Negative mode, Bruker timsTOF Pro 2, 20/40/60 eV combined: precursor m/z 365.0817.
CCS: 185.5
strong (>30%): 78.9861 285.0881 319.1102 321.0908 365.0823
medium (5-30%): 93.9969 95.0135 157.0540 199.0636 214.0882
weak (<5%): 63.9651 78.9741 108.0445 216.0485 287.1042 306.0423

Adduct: [M-H]-
Neutral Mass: 366.0886
Neutral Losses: CO2 (carbon dioxide) to 321.0908
Formula: C16H18N2O6S
Rdbe: 9
Smiles: CN(Cc1ccc(C(=O)O)cc1)C(=O)c1ccc(CNS(C)(=O)=O)o1
